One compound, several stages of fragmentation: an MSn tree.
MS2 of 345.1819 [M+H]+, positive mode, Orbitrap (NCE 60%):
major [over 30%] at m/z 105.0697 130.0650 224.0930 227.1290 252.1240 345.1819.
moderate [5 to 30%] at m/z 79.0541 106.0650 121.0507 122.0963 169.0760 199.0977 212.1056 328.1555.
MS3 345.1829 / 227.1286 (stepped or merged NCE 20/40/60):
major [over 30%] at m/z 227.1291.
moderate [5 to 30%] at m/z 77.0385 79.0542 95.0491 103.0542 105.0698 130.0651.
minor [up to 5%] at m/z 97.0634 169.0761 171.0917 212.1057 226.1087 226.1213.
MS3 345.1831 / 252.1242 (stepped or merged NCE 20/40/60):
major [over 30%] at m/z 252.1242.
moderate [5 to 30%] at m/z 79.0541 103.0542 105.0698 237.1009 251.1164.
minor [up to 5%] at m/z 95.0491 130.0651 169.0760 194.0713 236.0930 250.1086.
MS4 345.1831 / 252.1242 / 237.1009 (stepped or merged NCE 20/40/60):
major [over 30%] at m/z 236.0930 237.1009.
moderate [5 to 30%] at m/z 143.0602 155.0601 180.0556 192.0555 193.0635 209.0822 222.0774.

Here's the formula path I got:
C20H21N6+, minus C6H7N gives C14H14N5+, minus CH3 gives C13H11N5+
{"formula": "C20H20N6", "smiles": "c1cccc(Nc2nc(Nc3ccc(C)cc3C)c3cnn(C)c3n2)c1"}
